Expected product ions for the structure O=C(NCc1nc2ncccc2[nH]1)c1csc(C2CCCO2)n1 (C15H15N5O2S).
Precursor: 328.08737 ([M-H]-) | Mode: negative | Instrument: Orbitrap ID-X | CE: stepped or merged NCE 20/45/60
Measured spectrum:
major: 328.08679 [C15H14N5O2S-]
moderate: 41.99807 [CNO-] 56.97992 118.04054 [C6H4N3-] 145.05132 [C7H5N4-] 173.04617 [C8H5N4O-]
minor: 130.03260 154.03259 [C7H8NOS-] 197.04553 198.05390
